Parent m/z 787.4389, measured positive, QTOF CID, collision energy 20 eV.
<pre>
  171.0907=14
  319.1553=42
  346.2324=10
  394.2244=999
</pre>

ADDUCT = [2M+H]+
NEUTRAL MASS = 393.2165
FORMULA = C22H27N5O2
RDBE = 12
SMILES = COCCN1C(=O)CC(CNCc2ccc3ncccc3c2)C1c1cnn(C)c1
